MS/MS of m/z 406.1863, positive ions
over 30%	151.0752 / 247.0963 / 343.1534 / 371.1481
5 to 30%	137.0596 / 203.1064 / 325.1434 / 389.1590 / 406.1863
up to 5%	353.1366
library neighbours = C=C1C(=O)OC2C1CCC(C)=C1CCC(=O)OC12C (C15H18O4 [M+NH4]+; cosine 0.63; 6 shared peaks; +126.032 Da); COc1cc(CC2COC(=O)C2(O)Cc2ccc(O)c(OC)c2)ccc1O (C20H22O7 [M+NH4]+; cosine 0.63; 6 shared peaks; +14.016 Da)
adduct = [M+NH4]+
neutral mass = 388.1522
candidate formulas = C21H24O7 (+0.7 ppm), C14H21F5N4O3 (-2.3 ppm), C20H19F3N4O (+3.6 ppm), C22H25FO3S (+4.2 ppm), C19H30Cl2N2S (+4.6 ppm); 59 CHNOPSFCl formulas within 5 ppm
formula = C21H24O7
fragments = 371.1481 C21H23O6+, 343.1534 C20H23O5+, 325.1434 C20H21O4+, 247.0963 C14H15O4+, 151.0752 C9H11O2+
np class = Shikimates and Phenylpropanoids / Lignans
groups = lactone; phenol; alcohol; methoxy; benzene ring
smiles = COc1cc(CC2(O)C(=O)OCC2Cc2ccc(OC)c(OC)c2)ccc1O
name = Trachelogenin
reported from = Ipomoea cairica, Trachelospermum axillare, Trachelospermum asiaticum, Saussurea salicifolia and 1 more
instrument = Orbitrap ID-X
collision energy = 15% (normalized)
